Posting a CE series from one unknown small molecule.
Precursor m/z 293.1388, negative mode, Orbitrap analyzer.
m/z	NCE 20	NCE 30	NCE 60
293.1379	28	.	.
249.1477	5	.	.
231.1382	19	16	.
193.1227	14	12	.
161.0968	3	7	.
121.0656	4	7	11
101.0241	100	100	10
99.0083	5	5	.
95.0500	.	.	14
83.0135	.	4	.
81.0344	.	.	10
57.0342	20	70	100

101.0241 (C4H5O3-) rules the low-energy spectrum, and 57.0342 (C3H5O-) rules the high-energy one.
1. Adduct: [M-H]-
2. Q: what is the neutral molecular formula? C16H22O5
3. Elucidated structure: CC(=O)CCCC=CC1CC(=O)CC1C(O)C=CC(=O)O
4. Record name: (E)-4-hydroxy-4-[4-oxo-2-[(E)-6-oxohept-1-enyl]cyclopentyl]but-2-enoic acid
